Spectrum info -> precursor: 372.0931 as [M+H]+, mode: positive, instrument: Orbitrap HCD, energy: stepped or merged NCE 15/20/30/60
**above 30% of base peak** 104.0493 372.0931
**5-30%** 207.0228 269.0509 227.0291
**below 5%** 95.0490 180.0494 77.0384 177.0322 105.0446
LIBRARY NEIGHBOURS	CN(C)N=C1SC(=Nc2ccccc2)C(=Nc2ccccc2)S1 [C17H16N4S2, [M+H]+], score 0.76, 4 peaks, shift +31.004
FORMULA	C17H11F6N3
CLASS	1,3,5-triazines
SMILES	c1ccc(C2=NC(C(F)(F)F)(C(F)(F)F)N=C(c3ccccc3)N2)cc1
